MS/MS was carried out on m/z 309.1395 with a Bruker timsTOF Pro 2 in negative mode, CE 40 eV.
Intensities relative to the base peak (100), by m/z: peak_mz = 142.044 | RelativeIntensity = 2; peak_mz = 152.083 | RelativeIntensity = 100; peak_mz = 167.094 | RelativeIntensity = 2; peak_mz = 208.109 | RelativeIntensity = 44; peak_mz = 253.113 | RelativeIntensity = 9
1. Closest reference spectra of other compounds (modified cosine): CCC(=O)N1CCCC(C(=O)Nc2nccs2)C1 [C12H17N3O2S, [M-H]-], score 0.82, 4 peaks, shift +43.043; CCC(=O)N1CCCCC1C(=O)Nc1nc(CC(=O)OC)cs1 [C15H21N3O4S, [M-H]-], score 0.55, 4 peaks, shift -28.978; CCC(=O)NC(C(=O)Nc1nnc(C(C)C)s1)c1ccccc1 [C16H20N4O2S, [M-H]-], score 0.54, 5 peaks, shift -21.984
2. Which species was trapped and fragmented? [M-H]-
3. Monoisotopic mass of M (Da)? 310.1463
4. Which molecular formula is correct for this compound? C14H22N4O2S
5. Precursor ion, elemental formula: C14H21N4O2S-
6. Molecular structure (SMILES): CCC(=O)N1CCCCC1C(=O)Nc1nnc(C(C)C)s1
